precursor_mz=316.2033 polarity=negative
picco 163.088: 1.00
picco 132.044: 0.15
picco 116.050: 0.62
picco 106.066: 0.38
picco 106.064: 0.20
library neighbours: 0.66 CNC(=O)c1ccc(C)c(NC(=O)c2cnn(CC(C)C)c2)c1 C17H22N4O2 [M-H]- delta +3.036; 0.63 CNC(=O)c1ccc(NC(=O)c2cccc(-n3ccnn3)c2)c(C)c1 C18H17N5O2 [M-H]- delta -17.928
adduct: [M-H]-
candidate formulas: C18H27N3O2 (+0.8 ppm), C13H28ClN7 (+3.5 ppm), C13H27F4N3O (+4.9 ppm), C16H26F3N3 (+8.5 ppm), C14H23N9 (+9.3 ppm); 12 CHNOPSFCl formulas within 10 ppm
formula: C18H27N3O2
smiles: CNC(=O)c1ccc(C)c(NC(=O)C(N)CC2CCCCC2)c1
name: 3-(2-amino-3-cyclohexylpropanamido)-N,4-dimethylbenzamide
instrument: Bruker timsTOF Pro 2
collision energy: 60 eV
ccs: 186.8
